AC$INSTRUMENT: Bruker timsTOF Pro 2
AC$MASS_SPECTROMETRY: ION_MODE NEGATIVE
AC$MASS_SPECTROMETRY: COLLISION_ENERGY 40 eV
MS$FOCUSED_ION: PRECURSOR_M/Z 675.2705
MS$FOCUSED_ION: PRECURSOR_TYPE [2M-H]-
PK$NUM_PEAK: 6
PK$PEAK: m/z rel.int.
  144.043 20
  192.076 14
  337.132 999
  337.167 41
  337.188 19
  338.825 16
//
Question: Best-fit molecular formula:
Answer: C18H18N4O3
Question: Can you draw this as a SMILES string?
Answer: O=C(Nc1cnn(CC2CCCO2)c1)c1cc(O)nc2ccccc12
